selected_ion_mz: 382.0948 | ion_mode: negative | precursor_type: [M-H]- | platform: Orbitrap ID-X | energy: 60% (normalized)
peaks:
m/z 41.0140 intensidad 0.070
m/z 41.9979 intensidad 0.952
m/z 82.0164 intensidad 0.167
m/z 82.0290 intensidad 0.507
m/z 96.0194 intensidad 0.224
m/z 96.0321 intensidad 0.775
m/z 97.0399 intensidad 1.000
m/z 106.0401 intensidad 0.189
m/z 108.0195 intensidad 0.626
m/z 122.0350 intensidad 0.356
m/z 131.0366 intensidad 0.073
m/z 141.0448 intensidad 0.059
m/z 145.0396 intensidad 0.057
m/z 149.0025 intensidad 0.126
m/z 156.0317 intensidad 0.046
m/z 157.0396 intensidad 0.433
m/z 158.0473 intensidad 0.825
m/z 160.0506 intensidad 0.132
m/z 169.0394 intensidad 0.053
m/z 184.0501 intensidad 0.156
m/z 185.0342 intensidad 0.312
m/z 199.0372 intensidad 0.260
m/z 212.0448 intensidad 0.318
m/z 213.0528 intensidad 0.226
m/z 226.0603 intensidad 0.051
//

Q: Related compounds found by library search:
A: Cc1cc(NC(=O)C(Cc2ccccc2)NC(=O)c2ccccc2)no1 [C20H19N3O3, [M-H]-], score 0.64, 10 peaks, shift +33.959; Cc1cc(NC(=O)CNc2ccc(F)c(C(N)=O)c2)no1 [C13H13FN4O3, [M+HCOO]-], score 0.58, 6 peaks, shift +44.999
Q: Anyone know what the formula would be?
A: C20H18ClN3O3
Q: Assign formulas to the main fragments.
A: 97.0399 C4H5N2O-; 82.0290 C4H4NO-; 41.9979 CNO-
Q: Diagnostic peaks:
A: 41.9979 = cyanate
Q: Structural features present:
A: amide; benzene ring; aryl chloride
Q: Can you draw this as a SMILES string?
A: Cc1cc(NC(=O)C(Cc2ccccc2)NC(=O)c2ccccc2Cl)no1
